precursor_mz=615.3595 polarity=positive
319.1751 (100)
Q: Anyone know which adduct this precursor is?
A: [2M+Na]+
Q: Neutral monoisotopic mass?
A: 296.1848
Q: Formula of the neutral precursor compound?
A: C14H24N4O3
Q: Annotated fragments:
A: 319.1751 C14H24N4NaO3+
Q: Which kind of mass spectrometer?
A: Bruker timsTOF Pro 2
Q: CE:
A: 20 eV
Q: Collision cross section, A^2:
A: 243.7
